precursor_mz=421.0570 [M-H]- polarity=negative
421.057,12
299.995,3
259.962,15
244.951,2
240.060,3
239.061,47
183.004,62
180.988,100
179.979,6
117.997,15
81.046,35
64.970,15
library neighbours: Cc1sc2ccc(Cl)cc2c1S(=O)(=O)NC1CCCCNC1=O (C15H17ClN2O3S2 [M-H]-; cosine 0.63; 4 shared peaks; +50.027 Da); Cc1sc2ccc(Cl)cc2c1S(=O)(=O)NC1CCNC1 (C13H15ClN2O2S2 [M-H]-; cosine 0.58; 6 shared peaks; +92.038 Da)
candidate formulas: C18H19ClN4O2S2 (+1.1 ppm), C13H13F3N6O5S (+5.3 ppm), C17H20ClFO7S (+9.6 ppm); 300 CHNOPSFCl formulas within 10 ppm
formula: C18H19ClN4O2S2
fragments: 259.962 C9H7ClNO2S2-; 239.061 C9H11N4O2S-; 183.004 C9H8ClS-; 180.988 C9H6ClS-; 64.970 HO2S-
groups: sulfonamide, benzene ring, thiophene, aryl chloride
smiles: Cc1sc2ccc(Cl)cc2c1S(=O)(=O)NCc1nnc(C2CC2)n1C1CC1
instrument: Bruker timsTOF Pro 2
collision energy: 40 eV
ccs: 190.5
